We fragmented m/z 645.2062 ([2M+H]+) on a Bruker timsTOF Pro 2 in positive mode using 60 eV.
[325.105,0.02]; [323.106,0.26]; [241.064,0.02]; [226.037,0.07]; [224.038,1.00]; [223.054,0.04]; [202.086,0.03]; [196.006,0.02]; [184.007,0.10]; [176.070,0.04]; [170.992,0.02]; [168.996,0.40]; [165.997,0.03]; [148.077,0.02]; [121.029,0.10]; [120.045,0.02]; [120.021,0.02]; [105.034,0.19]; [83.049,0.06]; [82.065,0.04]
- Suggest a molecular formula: C15H18N2O4S
- Proposed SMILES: C=CCNS(=O)(=O)c1cccc(C(=O)N2C3COCC2C3)c1
